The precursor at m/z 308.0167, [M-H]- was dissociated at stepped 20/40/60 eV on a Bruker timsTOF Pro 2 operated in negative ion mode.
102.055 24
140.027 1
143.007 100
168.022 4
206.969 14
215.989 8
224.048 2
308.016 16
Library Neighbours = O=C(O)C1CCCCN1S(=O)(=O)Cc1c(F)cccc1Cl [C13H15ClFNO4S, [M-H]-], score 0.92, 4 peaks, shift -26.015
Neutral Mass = 309.0238
Formula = C11H13ClFNO4S
Fragments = 215.989 C8H7ClNO2S-; 206.969 C7H5ClFO2S-; 143.007 C7H5ClF-; 102.055 C4H8NO2-
Rdbe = 5
Groups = carboxylic acid; sulfonamide; benzene ring; aryl fluoride; aryl chloride
Smiles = CC(C(=O)O)N(C)S(=O)(=O)Cc1c(F)cccc1Cl
